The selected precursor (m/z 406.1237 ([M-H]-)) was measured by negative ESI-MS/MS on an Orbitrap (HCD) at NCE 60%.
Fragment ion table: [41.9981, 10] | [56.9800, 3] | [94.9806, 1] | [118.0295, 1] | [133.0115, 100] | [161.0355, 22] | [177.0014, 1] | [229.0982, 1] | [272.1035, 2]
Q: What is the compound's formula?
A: C22H21N3O3S
Q: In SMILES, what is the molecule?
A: O=C(Nc1ccccc1C(=O)NC1CCCCNC1=O)c1cc2ccccc2s1
Q: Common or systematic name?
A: ANA-12
